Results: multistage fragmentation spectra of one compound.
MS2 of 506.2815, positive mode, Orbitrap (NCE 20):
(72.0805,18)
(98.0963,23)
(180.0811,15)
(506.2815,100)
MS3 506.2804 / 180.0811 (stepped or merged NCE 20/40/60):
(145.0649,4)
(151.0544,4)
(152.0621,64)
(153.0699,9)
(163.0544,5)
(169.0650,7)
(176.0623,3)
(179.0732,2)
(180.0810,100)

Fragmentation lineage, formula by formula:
C33H36N3O2+, minus C20H26N2O2 gives C13H10N+
{"adduct": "[M+H]+", "formula": "C33H35N3O2", "smiles": "CC(C)NCC(O)COC(Cn1c2ccccc2c2ccccc21)Cn1c2ccccc2c2ccccc21"}
